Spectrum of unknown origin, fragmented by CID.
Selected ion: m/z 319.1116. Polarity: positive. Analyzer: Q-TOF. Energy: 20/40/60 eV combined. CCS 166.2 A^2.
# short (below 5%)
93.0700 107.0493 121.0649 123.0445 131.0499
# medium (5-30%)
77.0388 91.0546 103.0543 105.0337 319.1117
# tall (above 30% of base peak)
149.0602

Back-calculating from [M+H]+, 319.1116 - 1.0073 yields a neutral mass of 318.1043 Da.
Exam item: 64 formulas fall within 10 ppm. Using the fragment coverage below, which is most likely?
C16H18N2O3S +1.6 ppm, 99%
C11H19ClN6OS +4.3 ppm, 100%
C12H17F2N4O2P -4.4 ppm, 100%
Spectrum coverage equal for C16H18N2O3S and C11H19ClN6OS. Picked C16H18N2O3S, +1.6 ppm, RDBE 9.
How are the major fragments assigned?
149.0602 C9H9O2+, loss of C7H10N2OS
121.0649 C8H9O+, loss of C8H10N2O2S
105.0337 C7H5O+, loss of C9H14N2O2S
103.0543 C8H7+, loss of C8H12N2O3S
93.0700 C7H9+, loss of C9H10N2O3S
91.0546 C7H7+, loss of C9H12N2O3S; benzyl/tropylium
77.0388 C6H5+, loss of C10H14N2O3S; phenyl
Fragment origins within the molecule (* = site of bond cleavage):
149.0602 *Cc1cccc2c1OCCO2
It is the C16H18N2O3S compound drawn as c1cc(CN2CCOC(c3nccs3)C2)c2c(c1)OCCO2.
Stereochemical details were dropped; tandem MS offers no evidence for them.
